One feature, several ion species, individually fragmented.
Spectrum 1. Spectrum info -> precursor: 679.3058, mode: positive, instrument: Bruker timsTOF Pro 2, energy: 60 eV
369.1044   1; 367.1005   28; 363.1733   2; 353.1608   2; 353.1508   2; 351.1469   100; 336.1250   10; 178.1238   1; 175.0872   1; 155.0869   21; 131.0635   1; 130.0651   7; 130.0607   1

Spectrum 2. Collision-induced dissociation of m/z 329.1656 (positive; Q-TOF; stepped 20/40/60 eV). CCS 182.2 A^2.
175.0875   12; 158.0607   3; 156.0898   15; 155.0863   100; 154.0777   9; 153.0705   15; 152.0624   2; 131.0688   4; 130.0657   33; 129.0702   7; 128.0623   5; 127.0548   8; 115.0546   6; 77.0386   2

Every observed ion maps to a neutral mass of 328.1583 from 679.3058 as [2M+Na]+; 328.1583 from 329.1656 as [M+H]+.
What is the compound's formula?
C22H20N2O
MS2 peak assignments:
from the [2M+Na]+ precursor, 351.1469 C22H20N2NaO+, 155.0869 C12H11+, 130.0651 C9H8N+
Molecular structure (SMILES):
N(C(=O)Cc1c[nH]c2ccccc12)C(C)c1ccc2ccccc2c1
